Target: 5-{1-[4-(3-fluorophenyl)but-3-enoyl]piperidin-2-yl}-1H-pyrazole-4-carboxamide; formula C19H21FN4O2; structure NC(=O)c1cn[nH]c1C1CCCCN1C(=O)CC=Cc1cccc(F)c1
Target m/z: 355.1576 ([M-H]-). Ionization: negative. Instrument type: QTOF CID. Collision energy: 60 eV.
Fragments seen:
msms = {67.031: 0.11, 110.037: 0.90, 121.029: 0.04, 135.061: 0.06, 150.103: 0.50, 161.040: 0.07, 161.044: 0.04, 193.110: 1.00}
CCS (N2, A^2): 186.8
